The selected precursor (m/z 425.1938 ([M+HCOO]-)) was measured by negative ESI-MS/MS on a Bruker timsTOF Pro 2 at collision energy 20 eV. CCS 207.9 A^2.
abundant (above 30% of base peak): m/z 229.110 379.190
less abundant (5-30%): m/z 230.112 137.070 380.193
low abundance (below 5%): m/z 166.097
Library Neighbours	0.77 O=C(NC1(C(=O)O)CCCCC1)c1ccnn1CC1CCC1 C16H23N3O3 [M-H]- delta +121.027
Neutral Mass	380.1961
Candidate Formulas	C20H24N6O2 (-1.3 ppm), C19H28N2O6 (+2.3 ppm), C13H29FN8S2 (+4.0 ppm), C12H29ClN10S (-7.9 ppm); 62 CHNOPSFCl formulas within 10 ppm
Formula	C20H24N6O2
Groups	urea, benzene ring, piperidine, pyrazole
Smiles	Cc1noc(C2CCCN(C(=O)NCc3ccccc3Cn3cccn3)C2)n1
